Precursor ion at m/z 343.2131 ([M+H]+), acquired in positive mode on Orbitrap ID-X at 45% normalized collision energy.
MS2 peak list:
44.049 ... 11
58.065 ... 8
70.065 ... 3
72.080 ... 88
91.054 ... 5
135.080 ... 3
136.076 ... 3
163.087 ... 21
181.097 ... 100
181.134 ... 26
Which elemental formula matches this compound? C19H26N4O2
Substructures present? carbamate; benzene ring; pyrazole
Connectivity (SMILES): CC(C)(C)OC(=O)N1CCCN(c2[nH]ncc2-c2ccccc2)CC1
